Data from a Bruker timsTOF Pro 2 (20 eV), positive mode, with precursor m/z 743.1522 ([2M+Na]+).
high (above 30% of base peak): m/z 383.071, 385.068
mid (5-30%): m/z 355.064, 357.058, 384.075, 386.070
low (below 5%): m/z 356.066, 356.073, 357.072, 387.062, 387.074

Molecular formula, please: C17H17ClN4OS
Q: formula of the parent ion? C34H34Cl2N8NaO2S2+
